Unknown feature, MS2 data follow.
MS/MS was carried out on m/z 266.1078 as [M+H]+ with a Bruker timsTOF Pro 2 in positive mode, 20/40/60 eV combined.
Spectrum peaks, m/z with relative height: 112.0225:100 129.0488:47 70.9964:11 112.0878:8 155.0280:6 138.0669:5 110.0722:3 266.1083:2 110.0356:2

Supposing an [M+H]+ ion, M works out to 266.1078 - 1.0073 = 265.1005 Da.
Accurate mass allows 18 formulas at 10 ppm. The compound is C11H15N5OS (+3.0 ppm, 7 rings plus double bonds).
Fragment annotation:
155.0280 C6H7N2OS+, loss of C5H9N3
138.0669 C6H8N3O+, loss of C5H8N2S
129.0488 C5H9N2S+, loss of C6H7N3O
112.0878 C5H10N3+, loss of C6H6N2OS
112.0225 C5H6NS+, loss of C6H10N4O
Proposed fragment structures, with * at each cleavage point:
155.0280 *C(=O)NCc1csc(C)n1
138.0669 *C(=O)Nc1cnn(CC)c1
129.0488 *NCc1csc(C)n1
112.0878 *Nc1cnn(CC)c1
The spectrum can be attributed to 3-(1-ethyl-1H-pyrazol-4-yl)-1-[(2-methyl-1,3-thiazol-4-yl)methyl]urea, C11H15N5OS, CCn1cc(NC(=O)NCc2csc(C)n2)cn1.
